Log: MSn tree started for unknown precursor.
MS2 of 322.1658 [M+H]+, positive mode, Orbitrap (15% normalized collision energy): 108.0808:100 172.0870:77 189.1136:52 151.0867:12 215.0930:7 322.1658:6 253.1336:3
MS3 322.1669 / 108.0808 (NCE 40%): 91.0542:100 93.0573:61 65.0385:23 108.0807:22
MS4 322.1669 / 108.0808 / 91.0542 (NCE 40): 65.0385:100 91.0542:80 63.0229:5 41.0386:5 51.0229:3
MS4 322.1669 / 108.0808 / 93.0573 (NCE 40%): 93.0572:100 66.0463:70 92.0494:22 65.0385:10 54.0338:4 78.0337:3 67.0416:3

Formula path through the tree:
C18H20N5O+, minus C11H10N4O gives C7H10N+, minus H3N gives C7H7+
C18H20N5O+, minus C11H10N4O gives C7H10N+, minus CH3 gives C6H7N+
1. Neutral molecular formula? C18H19N5O
2. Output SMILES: Cc1cccc(NC(=O)NC(Cn2nccn2)c2ccccc2)c1
